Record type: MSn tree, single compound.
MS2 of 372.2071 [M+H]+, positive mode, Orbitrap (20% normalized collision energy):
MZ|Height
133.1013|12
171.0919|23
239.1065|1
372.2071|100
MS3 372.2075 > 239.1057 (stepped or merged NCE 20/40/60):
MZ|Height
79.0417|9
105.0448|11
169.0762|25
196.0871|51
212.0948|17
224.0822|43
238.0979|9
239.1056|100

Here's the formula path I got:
C24H26N3O+ -(C10H13)-> C14H13N3O+
Formula	C24H25N3O
Smiles	COc1ccc(-n2cnc3cc(NCc4ccc(C(C)C)cc4)ccc32)cc1
